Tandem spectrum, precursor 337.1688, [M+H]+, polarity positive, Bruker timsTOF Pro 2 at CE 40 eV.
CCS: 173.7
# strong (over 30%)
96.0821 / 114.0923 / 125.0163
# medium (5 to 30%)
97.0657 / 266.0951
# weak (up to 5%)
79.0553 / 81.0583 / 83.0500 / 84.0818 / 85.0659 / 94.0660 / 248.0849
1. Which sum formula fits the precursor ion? C18H26ClN2O2+
2. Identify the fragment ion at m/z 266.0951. C14H17ClNO2+
3. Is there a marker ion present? 125.0163 = chlorobenzyl; 84.0818 = tetrahydropyridinium (piperidine type)
4. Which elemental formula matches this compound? C18H25ClN2O2
5. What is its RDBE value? 7
6. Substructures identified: amide, alcohol, secondary amine, benzene ring, piperidine, aryl chloride
7. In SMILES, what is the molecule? O=C(Cc1ccc(Cl)cc1)N1CCC(CO)(NCC2CC2)CC1
